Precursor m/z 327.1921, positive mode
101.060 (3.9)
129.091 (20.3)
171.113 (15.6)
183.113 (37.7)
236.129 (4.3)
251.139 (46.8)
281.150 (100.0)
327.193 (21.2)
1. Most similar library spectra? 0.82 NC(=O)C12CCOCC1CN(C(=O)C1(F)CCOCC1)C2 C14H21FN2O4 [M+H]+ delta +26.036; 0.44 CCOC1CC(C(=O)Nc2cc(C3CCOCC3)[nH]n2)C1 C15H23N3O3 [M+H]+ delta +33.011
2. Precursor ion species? [M+H]+
3. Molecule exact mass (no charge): 326.1842
4. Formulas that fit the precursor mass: C16H26N2O5 (+2.0 ppm), C9H24ClFN10 (-3.0 ppm), C13H30N2O5S (-8.3 ppm), C11H24F2N6O3 (-9.1 ppm); 31 CHNOPSFCl formulas within 10 ppm
5. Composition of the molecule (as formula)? C16H26N2O5
6. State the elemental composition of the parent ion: C16H27N2O5+
7. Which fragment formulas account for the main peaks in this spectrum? 281.150 C14H21N2O4+, 251.139 C13H19N2O3+, 183.113 C9H15N2O2+
8. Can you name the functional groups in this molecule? amide; pyrrolidine
9. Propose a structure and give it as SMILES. CCOC1(C(=O)N2CC3COCCC3(C(N)=O)C2)CCOCC1
10. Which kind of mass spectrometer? Bruker timsTOF Pro 2
11. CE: 20 eV
12. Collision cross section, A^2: 171.3
